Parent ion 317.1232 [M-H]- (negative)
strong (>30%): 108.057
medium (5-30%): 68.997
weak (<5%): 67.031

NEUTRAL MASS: 318.1304
CANDIDATE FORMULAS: C13H17F3N4O2 (+0.4 ppm), C8H18ClF3N8 (+3.1 ppm), C10H18N6O6 (+5.3 ppm), C16H24F2S2 (+5.4 ppm); 47 CHNOPSFCl formulas within 10 ppm
FORMULA: C13H17F3N4O2
FRAGMENTS: 108.057 C5H6N3-, 68.997 CF3-
SMILES: Cc1nccc(NC(=O)N2CCCC(O)(C(F)(F)F)CC2)n1
INSTRUMENT: Bruker timsTOF Pro 2
COLLISION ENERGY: 60 eV
CCS: 166.8
